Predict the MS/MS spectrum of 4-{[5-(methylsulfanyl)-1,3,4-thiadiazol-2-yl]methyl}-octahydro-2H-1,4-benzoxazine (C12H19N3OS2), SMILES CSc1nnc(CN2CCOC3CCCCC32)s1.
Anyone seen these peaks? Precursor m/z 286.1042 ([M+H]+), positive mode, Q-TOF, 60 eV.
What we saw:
m/z          Rel. Int.    annotation
--------------------------------------
69.071       0.04         C5H9+
72.044       0.14         C3H6NO+
74.061       0.09         C3H8NO+
77.038       0.05         C6H5+
79.054       0.20         C6H7+
81.070       0.40         C6H9+
83.085       0.03         C6H11+
85.053       0.04         C4H7NO+
86.060       0.39         C4H8NO+
88.076       0.04
90.967       0.02
91.055       0.03         C7H7+
92.061       0.03         C7H8+
112.075      0.04         C6H10NO+
124.111      0.03         C8H14N+
154.123      1.00         C9H16NO+
CCS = 165.2
